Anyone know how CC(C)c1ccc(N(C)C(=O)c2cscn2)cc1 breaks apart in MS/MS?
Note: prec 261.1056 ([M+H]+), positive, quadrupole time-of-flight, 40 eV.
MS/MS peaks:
83.990 15 C3H2NS+
111.986 100 C4H2NOS+
134.097 7 C9H12N+
